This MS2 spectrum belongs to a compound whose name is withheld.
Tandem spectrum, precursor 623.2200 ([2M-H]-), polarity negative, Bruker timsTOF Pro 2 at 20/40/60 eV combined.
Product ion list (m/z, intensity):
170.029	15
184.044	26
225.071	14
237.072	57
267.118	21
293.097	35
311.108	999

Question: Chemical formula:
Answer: C14H20N2O4S
Question: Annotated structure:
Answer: c1cc(CN2CCCC2(C)C(=O)O)ccc1S(=O)(=O)NC
Question: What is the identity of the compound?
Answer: 2-methyl-1-{[4-(methylsulfamoyl)phenyl]methyl}pyrrolidine-2-carboxylic acid
